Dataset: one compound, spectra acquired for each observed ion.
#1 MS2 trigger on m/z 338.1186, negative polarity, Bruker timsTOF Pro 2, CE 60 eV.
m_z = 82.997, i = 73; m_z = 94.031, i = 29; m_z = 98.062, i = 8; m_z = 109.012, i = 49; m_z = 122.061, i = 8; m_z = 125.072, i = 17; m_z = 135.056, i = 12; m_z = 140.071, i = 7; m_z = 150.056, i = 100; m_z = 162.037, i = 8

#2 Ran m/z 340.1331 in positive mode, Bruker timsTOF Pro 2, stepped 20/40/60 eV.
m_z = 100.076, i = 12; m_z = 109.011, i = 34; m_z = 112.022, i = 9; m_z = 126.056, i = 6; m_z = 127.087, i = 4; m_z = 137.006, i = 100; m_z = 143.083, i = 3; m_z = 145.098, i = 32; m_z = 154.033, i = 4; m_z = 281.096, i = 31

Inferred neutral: 339.1259 from 338.1186 as [M-H]-; 339.1258 from 340.1331 as [M+H]+
Elemental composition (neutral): C15H21N3O4S. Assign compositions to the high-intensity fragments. from the [M-H]- precursor, 150.056 C8H8NO2-; 125.072 C6H9N2O-; 109.012 C6H5S-; 94.031 C5H4NO-; 82.997 C4H3S-. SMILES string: CC(=O)NC(CC(=O)N1CCCC(O)(C(N)=O)C1)c1cccs1.
